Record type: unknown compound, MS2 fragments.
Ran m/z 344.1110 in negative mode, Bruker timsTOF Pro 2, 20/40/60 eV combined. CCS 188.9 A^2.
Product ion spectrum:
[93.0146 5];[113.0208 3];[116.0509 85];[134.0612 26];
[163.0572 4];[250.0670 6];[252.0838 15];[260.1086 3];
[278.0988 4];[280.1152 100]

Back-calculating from [M-H]-, 344.1110 + 1.0073 yields a neutral mass of 345.1183 Da.
Of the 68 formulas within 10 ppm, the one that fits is C19H17F2NO3 (+1.8 ppm, RDBE 11).
Fragment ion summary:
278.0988 C18H13FNO-, loss of CH3FO2
260.1086 C18H14NO-, loss of CH2F2O2
250.0670 C16H9FNO-, loss of C3H7FO2
134.0612 C8H8NO-, loss of C11H8F2O2
116.0509 C8H6N-, loss of C11H10F2O3
93.0146 C6H2F-, loss of C13H14FNO3
Substructures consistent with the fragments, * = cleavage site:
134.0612 *Cc1cccc(C(=O)N*)c1
We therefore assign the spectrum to O=C(O)Cc1cccc(C(=O)NC2(c3c(F)cccc3F)CCC2)c1, a compound of formula C19H17F2NO3.
